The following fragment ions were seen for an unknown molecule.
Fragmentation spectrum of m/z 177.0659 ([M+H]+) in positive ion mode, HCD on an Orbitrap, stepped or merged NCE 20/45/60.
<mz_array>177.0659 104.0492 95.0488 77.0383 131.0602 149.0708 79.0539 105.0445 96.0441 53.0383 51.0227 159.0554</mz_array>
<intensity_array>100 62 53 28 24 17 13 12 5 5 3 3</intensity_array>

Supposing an [M+H]+ ion, M works out to 177.0659 - 1.0073 = 176.0586 Da.
No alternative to C9H8N2O2 lies within 5 ppm; its error is +0.3 ppm and RDBE is 7.
My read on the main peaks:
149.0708 C8H9N2O+, loss of carbon monoxide (CO)
131.0602 C8H7N2+, loss of formic acid (or H2O + CO) (CH2O2)
Here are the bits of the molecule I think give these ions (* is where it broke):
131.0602 *c1cn2ccc(C)cc2n1
The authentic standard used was 7-methylimidazo[1,2-a]pyridine-2-carboxylic acid, C9H8N2O2, SMILES Cc1ccn2cc(C(=O)O)nc2c1.
